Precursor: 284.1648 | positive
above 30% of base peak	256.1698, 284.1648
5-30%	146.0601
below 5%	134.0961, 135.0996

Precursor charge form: [M+H-H2O]+
Which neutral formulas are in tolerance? C18H23NO3 (+1.0 ppm), C11H23N7OS (-1.3 ppm), C8H21F2N7O3 (+2.3 ppm), C15H24FNO4 (-2.8 ppm); 10 CHNOPSFCl formulas within 5 ppm
Predicted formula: C18H23NO3
Known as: 3-(2,3-dihydro-1H-indol-1-ylcarbonyl)-1,2,2-trimethylcyclopentanecarboxylic acid
Annotated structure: CC1(C(=O)O)CCC(C(=O)N2CCc3ccccc32)C1(C)C
MS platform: Orbitrap ID-X
Which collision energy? 20% (normalized)
